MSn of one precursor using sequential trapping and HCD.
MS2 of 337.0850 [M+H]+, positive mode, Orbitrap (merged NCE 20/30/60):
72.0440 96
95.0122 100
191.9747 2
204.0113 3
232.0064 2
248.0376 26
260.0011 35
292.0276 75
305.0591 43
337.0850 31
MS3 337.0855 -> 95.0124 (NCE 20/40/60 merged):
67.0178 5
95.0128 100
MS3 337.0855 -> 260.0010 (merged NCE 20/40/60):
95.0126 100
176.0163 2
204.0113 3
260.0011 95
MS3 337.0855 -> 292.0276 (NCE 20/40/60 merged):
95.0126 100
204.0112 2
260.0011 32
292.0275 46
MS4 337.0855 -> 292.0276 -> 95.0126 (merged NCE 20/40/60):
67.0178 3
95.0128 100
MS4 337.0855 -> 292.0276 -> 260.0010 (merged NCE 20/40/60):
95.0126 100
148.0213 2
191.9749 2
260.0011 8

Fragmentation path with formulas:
C15H17N2O5S+ -(C10H14N2O3S)-> C5H3O2+
C15H17N2O5S+ -(C3H11NO)-> C12H6NO4S+
C15H17N2O5S+ -(C2H7N)-> C13H10NO5S+ -(C8H7NO3S)-> C5H3O2+
C15H17N2O5S+ -(C2H7N)-> C13H10NO5S+ -(CH4O)-> C12H6NO4S+
{"formula": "C15H16N2O5S", "smiles": "COC(=O)c1c(NC(=O)c2ccco2)sc(C(=O)N(C)C)c1C"}
